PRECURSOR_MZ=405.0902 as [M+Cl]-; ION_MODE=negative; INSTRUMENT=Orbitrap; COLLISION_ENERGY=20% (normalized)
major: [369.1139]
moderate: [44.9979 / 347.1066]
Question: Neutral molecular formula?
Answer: C17H18N6O2S
Question: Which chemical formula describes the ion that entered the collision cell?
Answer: C17H18ClN6O2S-
Question: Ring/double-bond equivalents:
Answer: 12
Question: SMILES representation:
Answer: COc1cc(NC(=O)C2CCCN(c3ncnc4sccc34)C2)ncn1
